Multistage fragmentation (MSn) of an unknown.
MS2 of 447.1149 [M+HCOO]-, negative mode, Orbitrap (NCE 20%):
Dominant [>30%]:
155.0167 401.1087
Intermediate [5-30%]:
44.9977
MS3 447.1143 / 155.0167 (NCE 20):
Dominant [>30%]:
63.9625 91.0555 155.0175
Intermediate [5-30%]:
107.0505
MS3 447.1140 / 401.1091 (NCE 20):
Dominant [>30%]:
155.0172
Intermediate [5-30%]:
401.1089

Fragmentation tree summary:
C20H20FN4O5S-, minus C13H13FN4O3 gives C7H7O2S-
C20H20FN4O5S-, minus CH2O2 gives C19H18FN4O3S-
1. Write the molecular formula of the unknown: C19H19FN4O3S
2. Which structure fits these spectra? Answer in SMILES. Cc1ccc(S(=O)(=O)CCC(=O)Nc2ncn(Cc3cccc(F)c3)n2)cc1
